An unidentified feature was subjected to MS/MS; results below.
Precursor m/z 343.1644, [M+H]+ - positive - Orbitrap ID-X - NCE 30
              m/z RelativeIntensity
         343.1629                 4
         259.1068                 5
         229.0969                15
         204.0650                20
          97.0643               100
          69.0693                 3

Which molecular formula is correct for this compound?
C19H22N2O4
Structure, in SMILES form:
Cc1oc(-c2ccccc2)nc1C(=O)N1CCOC2(CCCOC2)C1
